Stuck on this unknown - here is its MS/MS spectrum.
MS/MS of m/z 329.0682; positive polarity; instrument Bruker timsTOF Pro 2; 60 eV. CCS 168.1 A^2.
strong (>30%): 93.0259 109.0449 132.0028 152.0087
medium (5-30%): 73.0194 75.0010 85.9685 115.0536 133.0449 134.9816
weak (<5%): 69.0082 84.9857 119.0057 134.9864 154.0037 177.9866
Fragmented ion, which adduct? [M+H]+. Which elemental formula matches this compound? C13H11F3N4OS. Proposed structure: O=C(Nc1nnc(C(F)F)s1)NC1CC1c1ccc(F)cc1.
